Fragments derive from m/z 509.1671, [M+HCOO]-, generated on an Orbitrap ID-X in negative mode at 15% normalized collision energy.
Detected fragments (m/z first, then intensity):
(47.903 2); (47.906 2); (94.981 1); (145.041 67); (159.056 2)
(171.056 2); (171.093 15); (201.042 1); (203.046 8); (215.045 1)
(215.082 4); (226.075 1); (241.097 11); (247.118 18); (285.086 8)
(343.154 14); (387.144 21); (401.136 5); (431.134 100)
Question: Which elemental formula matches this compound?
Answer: C24H24N4O6
Question: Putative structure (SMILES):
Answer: COC(=O)C(CC1(O)c2ccccc2N2C(=O)C(C)(C)N(O)C21)n1cnc2ccccc2c1=O
Question: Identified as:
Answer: Tryptoquivaline R
